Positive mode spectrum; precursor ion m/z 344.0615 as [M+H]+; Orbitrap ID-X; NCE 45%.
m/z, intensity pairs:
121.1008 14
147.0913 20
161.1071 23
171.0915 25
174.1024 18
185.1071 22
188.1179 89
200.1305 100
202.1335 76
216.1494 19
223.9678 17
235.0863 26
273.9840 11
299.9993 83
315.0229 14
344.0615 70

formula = C13H18IN3
smiles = CCC(CC)c1cc(C)nc2c(I)c(C)nn12
name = 3-iodo-2,5-dimethyl-7-(pentan-3-yl)pyrazolo[1,5-a]pyrimidine
